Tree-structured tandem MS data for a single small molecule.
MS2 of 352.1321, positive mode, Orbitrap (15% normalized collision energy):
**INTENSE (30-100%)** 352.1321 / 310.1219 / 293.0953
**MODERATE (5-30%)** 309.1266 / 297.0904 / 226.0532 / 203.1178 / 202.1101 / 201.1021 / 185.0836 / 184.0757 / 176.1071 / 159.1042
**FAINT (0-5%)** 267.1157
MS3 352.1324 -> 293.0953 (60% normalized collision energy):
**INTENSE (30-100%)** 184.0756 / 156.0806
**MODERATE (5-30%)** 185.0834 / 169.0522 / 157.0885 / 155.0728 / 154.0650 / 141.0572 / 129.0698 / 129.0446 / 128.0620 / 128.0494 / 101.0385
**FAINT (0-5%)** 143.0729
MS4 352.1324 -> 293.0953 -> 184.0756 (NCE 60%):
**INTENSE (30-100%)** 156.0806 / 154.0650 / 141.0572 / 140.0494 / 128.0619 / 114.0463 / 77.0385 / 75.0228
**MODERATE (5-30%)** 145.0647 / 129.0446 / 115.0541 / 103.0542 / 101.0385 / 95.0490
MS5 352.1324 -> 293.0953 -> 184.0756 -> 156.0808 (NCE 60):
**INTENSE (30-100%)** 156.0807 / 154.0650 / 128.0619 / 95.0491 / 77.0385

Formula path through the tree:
C16H22N3O4S+ -(C2H5NO)-> C14H17N2O3S+ -(C2H7NO2S)-> C12H10NO+ -(CO)-> C11H10N+
1. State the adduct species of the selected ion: [M+H]+
2. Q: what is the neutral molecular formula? C16H21N3O4S
3. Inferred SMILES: CCNS(=O)(=O)c1cc(-c2c(CC)noc2NC(C)=O)ccc1C
4. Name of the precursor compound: N-{3-ETHYL-4-[3-(ETHYLSULFAMOYL)-4-METHYLPHENYL]-1,2-OXAZOL-5-YL}ACETAMIDE
